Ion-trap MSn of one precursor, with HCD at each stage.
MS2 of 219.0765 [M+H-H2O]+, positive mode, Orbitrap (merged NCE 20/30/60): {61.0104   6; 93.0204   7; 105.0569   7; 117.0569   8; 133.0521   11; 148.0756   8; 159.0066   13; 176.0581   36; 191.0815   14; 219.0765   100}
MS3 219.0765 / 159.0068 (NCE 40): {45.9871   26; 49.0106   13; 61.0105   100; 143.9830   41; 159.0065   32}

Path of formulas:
C11H11N2O3+, minus C2H8N2 gives C9H3O3+
Composition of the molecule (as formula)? C11H12N2O4
So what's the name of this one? 4-methoxy-3-(2-oxoimidazolidin-1-yl)benzoic acid
Structure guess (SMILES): COc1ccc(C(=O)O)cc1N1CCNC1=O
